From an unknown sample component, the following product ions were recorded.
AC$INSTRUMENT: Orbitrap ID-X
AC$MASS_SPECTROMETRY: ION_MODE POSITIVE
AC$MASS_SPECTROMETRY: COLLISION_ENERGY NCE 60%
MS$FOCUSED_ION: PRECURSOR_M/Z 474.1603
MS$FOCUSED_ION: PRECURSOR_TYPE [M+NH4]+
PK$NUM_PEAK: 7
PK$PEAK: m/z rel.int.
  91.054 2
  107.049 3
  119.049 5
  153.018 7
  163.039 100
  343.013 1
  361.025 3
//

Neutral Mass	456.1268
Precursor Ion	C20H28NO12+
Fragments	163.039 C9H7O3+; 153.018 C7H5O4+; 119.049 C8H7O+
Formula	C20H24O12
Rdbe	9
Class	Phenylpropanoids and polyketides > Coumarins and derivatives > Coumarin glycosides
Np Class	Shikimates and Phenylpropanoids; Coumarins
Groups	alcohol; glycoside; benzene ring
Smiles	O=c1ccc2ccc(OC3OC(COC4OCC(O)(CO)C4O)C(O)C(O)C3O)cc2o1
Name	apiosylskimmin
